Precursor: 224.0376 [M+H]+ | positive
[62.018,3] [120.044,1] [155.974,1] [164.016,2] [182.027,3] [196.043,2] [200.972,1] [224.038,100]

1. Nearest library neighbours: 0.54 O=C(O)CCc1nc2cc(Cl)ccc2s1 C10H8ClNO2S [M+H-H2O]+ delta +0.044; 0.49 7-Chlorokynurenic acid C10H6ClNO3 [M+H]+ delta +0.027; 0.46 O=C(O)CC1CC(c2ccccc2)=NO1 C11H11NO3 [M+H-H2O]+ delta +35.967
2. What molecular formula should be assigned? C10H9NO3S
3. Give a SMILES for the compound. Cc1ccc(-c2nc(C)c(C(=O)O)s2)o1
4. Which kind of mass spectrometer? Orbitrap ID-X
5. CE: 20% (normalized)
